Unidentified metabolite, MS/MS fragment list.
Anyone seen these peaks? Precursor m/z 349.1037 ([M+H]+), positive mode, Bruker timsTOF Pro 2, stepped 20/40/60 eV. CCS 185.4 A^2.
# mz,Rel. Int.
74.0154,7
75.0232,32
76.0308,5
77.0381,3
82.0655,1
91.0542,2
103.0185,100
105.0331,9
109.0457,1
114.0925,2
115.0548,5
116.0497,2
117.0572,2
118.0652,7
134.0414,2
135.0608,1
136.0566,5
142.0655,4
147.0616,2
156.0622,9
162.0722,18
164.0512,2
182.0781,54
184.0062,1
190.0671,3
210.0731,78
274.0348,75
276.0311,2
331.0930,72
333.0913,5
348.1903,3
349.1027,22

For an [M+H]+ ion, the uncharged species has mass 349.1037 - 1.0073 = 348.0964 Da.
Candidates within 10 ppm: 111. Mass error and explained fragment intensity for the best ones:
C14H16ClF3N4O -0.1 ppm, 98%
C11H13N10O2P +1.1 ppm, 98%
C12H12F4N6O2 +1.8 ppm, 98%
C14H18F2N2O4S +2.6 ppm, 98%
Equally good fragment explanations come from C14H18F2N2O4S and C11H13N10O2P. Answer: C14H18F2N2O4S, with +2.6 ppm error and RDBE 6.
Which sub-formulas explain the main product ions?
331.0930 C14H17F2N2O3S+, loss of water (H2O)
274.0348 C11H10F2NO3S+, loss of C3H9NO
210.0731 C11H10F2NO+, loss of C3H9NO3S
182.0781 C10H10F2N+, loss of C4H9NO4S
118.0652 C8H8N+, loss of C6H11F2NO4S
105.0331 C7H5O+, loss of C7H14F2N2O3S; benzoyl
75.0232 C6H3+, loss of C8H16F2N2O4S
Bond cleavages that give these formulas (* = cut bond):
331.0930 *C(C)CNS(=O)(=O)c1ccc(C(=O)N2CC(F)C(F)C2)cc1
274.0348 *S(=O)(=O)c1ccc(C(=O)N2CC(F)C(F)C2)cc1
210.0731 *c1ccc(C(=O)N2CC(F)C(F)C2)cc1
105.0331 *C(=O)c1ccc(*)cc1
The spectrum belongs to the C14H18F2N2O4S compound O=C(c1ccc(S(=O)(=O)NCC(C)O)cc1)N1CC(F)C(F)C1.
